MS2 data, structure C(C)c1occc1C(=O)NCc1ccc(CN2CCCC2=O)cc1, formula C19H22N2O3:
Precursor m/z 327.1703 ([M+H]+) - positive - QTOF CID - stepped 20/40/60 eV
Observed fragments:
{91.054, 7} C7H7+ | {98.060, 7} C5H8NO+ | {103.055, 6} C8H7+ | {105.070, 10} C8H9+ | {120.081, 4} C8H10N+ | {123.044, 53} C7H7O2+ | {132.081, 5} C9H10N+ | {145.097, 4} | {160.112, 5} C11H14N+ | {176.108, 5} C11H14NO+ | {188.108, 100} C12H14NO+ | {242.118, 13} C15H16NO2+ | {327.171, 6} C19H23N2O3+
Ion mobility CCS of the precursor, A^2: 175.2
